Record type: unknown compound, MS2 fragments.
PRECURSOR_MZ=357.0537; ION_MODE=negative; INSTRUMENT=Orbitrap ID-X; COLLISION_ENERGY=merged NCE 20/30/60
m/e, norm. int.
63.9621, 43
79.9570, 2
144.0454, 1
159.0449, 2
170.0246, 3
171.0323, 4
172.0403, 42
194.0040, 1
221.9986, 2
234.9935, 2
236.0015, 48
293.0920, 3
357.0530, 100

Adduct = [M-H]-
Formula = C17H14N2O5S
Smiles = S(=O)(=O)(O)c1cc(O)c(N=Nc2cc(C)ccc2O)c2ccccc12
Name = Calmagite
